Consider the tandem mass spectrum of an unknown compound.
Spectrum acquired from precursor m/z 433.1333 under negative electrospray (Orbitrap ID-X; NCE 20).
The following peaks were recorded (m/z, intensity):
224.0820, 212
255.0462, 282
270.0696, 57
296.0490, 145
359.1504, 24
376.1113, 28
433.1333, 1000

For [M-H]- the neutral molecule weighs 433.1333 + 1.0073 = 434.1406.
Note: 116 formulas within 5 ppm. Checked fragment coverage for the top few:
C18H23ClN8OS +0.4 ppm, 100%
C17H23N8O2PS +0.8 ppm, 100%
C18H22F4N4O2S +1.4 ppm, 100%
C23H22N4O3S -1.6 ppm, 100%
Parsimony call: C23H22N4O3S (-1.6 ppm, RDBE 15) beats C18H23ClN8OS, which covers the fragments equally but needs more heteroatom kinds.
The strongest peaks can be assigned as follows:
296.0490 C15H10N3O2S-, loss of C8H11NO
270.0696 C14H12N3OS-, loss of C9H9NO2
224.0820 C13H10N3O-, loss of C10H11NO2S
For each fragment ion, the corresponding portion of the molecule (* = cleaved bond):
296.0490 *C(=O)CSc1nc2c(-c3ccccc3)c[nH]c2c(=O)n1C
270.0696 *CSc1nc2c(-c3ccccc3)c[nH]c2c(=O)n1C
224.0820 *c1nc2c(-c3ccccc3)c[nH]c2c(=O)n1C
Best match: COc1ccccc1CNC(=O)CSc1nc2c(-c3ccccc3)c[nH]c2c(=O)n1C [C23H22N4O3S]
